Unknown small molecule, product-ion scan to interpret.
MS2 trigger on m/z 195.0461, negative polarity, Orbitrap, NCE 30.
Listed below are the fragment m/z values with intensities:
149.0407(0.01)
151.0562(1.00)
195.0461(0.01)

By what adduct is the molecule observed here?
[M-H]-
State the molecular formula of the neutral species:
C10H9FO3
Which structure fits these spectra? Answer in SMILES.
O=C(O)C1CCc2ccc(F)cc2O1
